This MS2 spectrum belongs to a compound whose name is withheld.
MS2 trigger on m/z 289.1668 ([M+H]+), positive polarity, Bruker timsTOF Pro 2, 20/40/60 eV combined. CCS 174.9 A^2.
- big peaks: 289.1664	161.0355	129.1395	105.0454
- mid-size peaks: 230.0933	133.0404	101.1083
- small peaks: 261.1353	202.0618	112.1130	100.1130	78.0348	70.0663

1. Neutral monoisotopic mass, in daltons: 288.1586
2. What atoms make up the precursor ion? C15H21N4O2+
3. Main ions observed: 230.0933 C12H12N3O2+, 202.0618 C10H8N3O2+, 161.0355 C8H5N2O2+, 133.0404 C7H5N2O+, 129.1395 C7H17N2+, 105.0454 C6H5N2+, 101.1083 C5H13N2+, 78.0348 C5H4N+
4. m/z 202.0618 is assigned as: C10H8N3O2+
5. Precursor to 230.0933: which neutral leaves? C3H9N
6. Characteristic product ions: 70.0663 = pyrrolinium (proline/pyrrolidine immonium)
7. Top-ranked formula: C15H20N4O2
8. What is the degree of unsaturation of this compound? 8
9. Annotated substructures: amide, secondary amine, benzene ring, pyrrolidine, imidazole
10. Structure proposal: CCCN(C(=O)c1cccc2[nH]c(=O)[nH]c12)C1CCNC1
